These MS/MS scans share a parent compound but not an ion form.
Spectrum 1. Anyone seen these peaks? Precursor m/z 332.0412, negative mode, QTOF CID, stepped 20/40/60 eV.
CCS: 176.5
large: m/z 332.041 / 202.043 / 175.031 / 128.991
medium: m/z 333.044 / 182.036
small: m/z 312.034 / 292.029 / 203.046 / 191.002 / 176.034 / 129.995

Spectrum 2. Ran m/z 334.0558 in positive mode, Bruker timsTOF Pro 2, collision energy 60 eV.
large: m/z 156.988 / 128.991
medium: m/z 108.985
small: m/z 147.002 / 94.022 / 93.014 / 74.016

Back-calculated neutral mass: 333.0485 from 332.0412 as [M-H]-, 333.0485 from 334.0558 as [M+H]+.
Q: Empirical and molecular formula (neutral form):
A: C16H10ClF2N3O
Q: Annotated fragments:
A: from the [M-H]- precursor, 182.036 C10H4N3O-, 128.991 C6H3ClF-
Q: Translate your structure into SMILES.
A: c1cccc(F)c1-n1cc(NC(=O)c2cc(Cl)ccc2F)cn1
Q: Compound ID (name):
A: 5-chloro-2-fluoro-N-[1-(2-fluorophenyl)-1H-pyrazol-4-yl]benzamide
